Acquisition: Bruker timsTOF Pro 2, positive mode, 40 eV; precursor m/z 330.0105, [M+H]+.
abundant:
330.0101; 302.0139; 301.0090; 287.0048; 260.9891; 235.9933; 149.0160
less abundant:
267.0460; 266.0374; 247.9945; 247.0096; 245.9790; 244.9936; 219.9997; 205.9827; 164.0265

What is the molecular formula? C15H8ClN3O2S. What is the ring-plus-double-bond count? 13. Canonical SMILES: O=c1[nH]c(-c2ccon2)nc2cc(-c3ccccc3Cl)sc12. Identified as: 6-(2-chlorophenyl)-2-(1,2-oxazol-3-yl)-3H,4H-thieno[3,2-d]pyrimidin-4-one.
